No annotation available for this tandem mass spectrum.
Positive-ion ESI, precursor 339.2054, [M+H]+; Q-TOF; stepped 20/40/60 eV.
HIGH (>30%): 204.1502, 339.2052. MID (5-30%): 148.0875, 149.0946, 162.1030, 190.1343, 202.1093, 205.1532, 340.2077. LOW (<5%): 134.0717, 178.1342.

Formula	C17H22N8
Rdbe	11
Smiles	c1nc(N2CCCC(c3nnc4n3CCCCC4)C2)c2[nH]cnc2n1
